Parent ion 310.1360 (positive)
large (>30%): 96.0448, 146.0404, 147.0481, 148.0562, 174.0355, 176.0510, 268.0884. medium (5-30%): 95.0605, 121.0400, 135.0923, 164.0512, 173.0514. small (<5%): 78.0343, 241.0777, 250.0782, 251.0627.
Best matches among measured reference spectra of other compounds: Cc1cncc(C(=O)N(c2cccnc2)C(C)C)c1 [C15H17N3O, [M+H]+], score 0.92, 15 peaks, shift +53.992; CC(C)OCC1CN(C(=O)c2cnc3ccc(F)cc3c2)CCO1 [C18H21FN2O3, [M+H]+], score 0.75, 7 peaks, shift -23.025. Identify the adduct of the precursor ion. [M+H]+. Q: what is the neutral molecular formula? C18H16FN3O. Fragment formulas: 268.0884 C15H11FN3O+, 176.0510 C10H7FNO+, 174.0355 C10H5FNO+, 173.0514 C10H6FN2+, 148.0562 C9H7FN+, 147.0481 C9H6FN+, 146.0404 C9H5FN+, 121.0400 C6H5N2O+. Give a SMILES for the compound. c1c(C(=O)N(c2cccnc2)C(C)C)cnc2ccc(F)cc12. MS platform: Bruker timsTOF Pro 2. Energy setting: 40 eV. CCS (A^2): 173.1.
